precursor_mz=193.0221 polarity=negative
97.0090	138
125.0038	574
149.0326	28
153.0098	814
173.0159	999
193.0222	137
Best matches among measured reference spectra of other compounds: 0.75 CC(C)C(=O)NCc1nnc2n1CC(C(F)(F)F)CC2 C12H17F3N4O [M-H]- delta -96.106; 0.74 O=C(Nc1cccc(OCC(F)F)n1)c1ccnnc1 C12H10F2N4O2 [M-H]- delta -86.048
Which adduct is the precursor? [M-H]-
Neutral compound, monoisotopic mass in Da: 194.0303
Top-ranked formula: C6H5F3N2O2
Fragmentation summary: 173.0159 C6H3F2N2O2-, 153.0098 C6H2FN2O2-
Which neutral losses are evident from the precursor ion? FH (hydrogen fluoride) to 173.0159
Inferred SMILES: Cc1[nH]nc(C(F)(F)F)c1C(=O)O
MS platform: Orbitrap ID-X
Which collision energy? NCE 20%
